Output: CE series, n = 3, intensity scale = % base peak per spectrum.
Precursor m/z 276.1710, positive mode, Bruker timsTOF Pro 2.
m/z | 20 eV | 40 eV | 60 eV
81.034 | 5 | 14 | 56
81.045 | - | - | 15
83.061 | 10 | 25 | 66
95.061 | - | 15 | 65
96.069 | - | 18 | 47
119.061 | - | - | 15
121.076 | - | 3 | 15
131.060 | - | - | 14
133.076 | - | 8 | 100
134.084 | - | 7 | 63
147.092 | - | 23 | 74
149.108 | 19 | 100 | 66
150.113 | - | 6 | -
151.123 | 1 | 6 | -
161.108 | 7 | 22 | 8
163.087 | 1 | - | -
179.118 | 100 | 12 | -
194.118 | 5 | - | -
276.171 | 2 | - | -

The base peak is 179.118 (C10H15N2O+) when the collision energy is low and 133.076 (C8H9N2+) when it is high.
Question: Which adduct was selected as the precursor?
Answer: [M+H]+
Question: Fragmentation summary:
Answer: 179.118 C10H15N2O+; 161.108 C10H13N2+; 149.108 C9H13N2+; 147.092 C9H11N2+; 134.084 C8H10N2+; 133.076 C8H9N2+; 131.060 C8H7N2+; 121.076 C7H9N2+
Question: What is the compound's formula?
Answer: C15H21N3O2
Question: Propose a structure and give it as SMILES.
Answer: Cn1ccnc1C(NCc1ccco1)C1CCOCC1
